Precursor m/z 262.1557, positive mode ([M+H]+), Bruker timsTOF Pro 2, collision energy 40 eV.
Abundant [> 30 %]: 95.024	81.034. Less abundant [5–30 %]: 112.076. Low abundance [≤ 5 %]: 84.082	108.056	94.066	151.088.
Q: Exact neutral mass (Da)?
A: 261.1477
Q: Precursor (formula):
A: C14H20N3O2+
Q: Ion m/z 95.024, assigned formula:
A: C4H3N2O+
Q: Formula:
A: C14H19N3O2
Q: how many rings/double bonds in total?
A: 7
Q: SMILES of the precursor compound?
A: CN(Cc1ccoc1)C(=O)c1cnn(C(C)(C)C)c1
